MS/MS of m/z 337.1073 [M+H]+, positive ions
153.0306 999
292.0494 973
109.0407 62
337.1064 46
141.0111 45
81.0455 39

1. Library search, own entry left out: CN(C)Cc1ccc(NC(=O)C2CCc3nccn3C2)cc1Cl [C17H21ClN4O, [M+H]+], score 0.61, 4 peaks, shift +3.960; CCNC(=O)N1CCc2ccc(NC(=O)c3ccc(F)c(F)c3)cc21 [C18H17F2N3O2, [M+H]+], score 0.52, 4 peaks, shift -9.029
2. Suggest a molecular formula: C15H17ClN4O3
3. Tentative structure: CN(C)Cc1ccc(NC(=O)c2cc(C(=O)O)nn2C)cc1Cl
4. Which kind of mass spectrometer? Bruker timsTOF Pro 2
5. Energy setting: 20/40/60 eV combined
6. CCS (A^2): 172.1
